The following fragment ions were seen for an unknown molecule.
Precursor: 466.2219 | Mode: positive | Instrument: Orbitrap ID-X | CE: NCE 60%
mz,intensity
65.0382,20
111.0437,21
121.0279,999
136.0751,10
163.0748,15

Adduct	[M+H]+
Formula	C27H31NO6
Smiles	COc1ccc(OCC(O)CN(C(=O)c2ccc(OC(C)C)cc2)c2ccc(OC)cc2)cc1
